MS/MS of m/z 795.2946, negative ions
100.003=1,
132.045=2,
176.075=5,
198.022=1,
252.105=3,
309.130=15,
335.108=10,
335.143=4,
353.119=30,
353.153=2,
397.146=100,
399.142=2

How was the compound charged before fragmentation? [2M-H]-. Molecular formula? C18H26N2O6S. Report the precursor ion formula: C36H51N4O12S2-. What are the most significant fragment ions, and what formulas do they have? 176.075 C7H14NO2S-. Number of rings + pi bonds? 7. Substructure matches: carboxylic acid; amide; alcohol; sulfonamide; benzene ring. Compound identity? 2-({3-[cyclohexyl(methyl)sulfamoyl]phenyl}formamido)-3-hydroxybutanoic acid. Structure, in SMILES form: CC(O)C(NC(=O)c1cccc(S(=O)(=O)N(C)C2CCCCC2)c1)C(=O)O. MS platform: Bruker timsTOF Pro 2. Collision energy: stepped 20/40/60 eV. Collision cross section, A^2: 266.8.
